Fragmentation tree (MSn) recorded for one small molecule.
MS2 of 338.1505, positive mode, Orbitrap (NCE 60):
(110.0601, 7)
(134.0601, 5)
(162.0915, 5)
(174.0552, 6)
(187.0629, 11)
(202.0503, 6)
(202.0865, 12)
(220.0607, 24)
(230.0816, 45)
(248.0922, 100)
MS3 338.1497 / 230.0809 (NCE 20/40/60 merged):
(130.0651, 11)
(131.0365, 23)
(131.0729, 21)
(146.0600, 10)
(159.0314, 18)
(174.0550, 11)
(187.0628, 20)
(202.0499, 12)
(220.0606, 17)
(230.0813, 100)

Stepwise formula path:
C19H20N3O3+, minus C6H8N2 gives C13H12NO3+
1. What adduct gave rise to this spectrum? [M+H]+
2. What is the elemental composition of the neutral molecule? C19H19N3O3
3. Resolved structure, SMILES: CCn1cc(C(=O)NCc2ccccn2)c(=O)c2cc(OC)ccc21
